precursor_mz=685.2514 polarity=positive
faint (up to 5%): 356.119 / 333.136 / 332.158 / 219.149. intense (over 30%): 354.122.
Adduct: [2M+Na]+
Formula: C15H17F4N3O
Instrument: Bruker timsTOF Pro 2
Collision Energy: stepped 20/40/60 eV
Ccs: 248.3
